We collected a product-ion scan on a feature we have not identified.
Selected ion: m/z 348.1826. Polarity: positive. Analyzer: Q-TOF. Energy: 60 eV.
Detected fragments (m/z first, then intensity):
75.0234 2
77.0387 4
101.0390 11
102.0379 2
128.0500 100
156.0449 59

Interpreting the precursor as [M+H]+ gives M = 348.1826 - 1.0073, i.e. 347.1753 Da.
formula_candidates=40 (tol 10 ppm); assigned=C20H21N5O; error=+2.1 ppm; rdbe=13
Main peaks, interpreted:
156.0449 C10H6NO+, loss of C10H16N4
128.0500 C9H6N+, loss of C11H16N4O
77.0387 C6H5+, loss of C14H17N5O; phenyl
Substructures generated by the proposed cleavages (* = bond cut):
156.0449 *C(=O)c1cccc2cccnc12
128.0500 *c1cccc2cccnc12
Compound: Cc1ccc(NC2CCN(C(=O)c3cccc4cccnc34)CC2)nn1; Formula: C20H21N5O
